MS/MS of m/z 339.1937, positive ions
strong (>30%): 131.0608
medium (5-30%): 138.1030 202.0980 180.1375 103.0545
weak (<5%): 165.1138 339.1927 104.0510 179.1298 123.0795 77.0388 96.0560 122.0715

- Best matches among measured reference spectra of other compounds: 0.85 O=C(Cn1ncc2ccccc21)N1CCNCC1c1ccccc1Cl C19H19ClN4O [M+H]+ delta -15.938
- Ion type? [M+H]+
- What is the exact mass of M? 338.1855
- Formula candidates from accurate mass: C15H31FN2OS2 (+0.7 ppm), C16H27N4O2P (-2.2 ppm), C18H22N6O (+2.7 ppm), C14H27FN2O6 (+3.3 ppm), C17H26N2O5 (+6.7 ppm); 35 CHNOPSFCl formulas within 10 ppm
- Provide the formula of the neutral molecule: C18H22N6O
- Can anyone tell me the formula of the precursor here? C18H23N6O+
- What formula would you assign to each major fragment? 202.0980 C11H12N3O+; 165.1138 C8H13N4+; 138.1030 C7H12N3+; 131.0608 C8H7N2+
- Proposed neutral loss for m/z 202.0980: C7H11N3
- SMILES: CC(C)c1nnc2n1CCN(C(=O)Cn1ncc3ccccc31)C2C
- Instrument: Bruker timsTOF Pro 2
- CE: 40 eV
- Collision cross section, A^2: 176.8
